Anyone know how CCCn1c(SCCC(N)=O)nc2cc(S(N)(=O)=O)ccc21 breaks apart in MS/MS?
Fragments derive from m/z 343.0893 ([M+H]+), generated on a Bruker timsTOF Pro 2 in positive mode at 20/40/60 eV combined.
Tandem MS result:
MAJOR: 230.0056	272.0527	326.0631
MODERATE: 149.0176	150.0249	158.0845	191.0650	255.0258	262.1008
MINOR: 163.0324	242.0059	245.0751	284.0519
Collision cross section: 179.8
